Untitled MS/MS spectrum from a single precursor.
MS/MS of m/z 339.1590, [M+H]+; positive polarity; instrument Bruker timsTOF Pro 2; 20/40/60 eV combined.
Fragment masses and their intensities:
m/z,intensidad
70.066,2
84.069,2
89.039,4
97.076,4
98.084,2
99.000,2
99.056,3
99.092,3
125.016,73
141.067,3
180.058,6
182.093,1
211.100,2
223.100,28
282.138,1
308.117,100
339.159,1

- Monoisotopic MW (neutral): 338.1510
- Exercise: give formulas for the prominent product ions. 308.117 C15H19ClN3O2+; 223.100 C12H16ClN2+; 180.058 C10H11ClN+; 125.016 C7H6Cl+; 97.076 C5H9N2+
- Which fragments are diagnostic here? 125.016 = chlorobenzyl
- Based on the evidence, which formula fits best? C16H23ClN4O2
- Count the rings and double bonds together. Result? 7
- Structural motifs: amide, tertiary amine, urea, benzene ring, piperazine, aryl chloride
- Resolved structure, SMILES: CNC(=O)NC(=O)CCN1CCN(Cc2ccccc2Cl)CC1
- What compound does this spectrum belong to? 1-(3-{4-[(2-chlorophenyl)methyl]piperazin-1-yl}propanoyl)-3-methylurea
